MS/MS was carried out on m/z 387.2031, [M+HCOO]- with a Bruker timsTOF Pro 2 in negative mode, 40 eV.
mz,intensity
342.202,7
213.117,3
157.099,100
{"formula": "C19H26N4O2", "fragments": "157.099 C7H13N2O2-", "smiles": "O=C(NCCc1nccn1Cc1ccccc1)NC1(CO)CCCC1", "name": "1-[2-(1-benzyl-1H-imidazol-2-yl)ethyl]-3-[1-(hydroxymethyl)cyclopentyl]urea"}
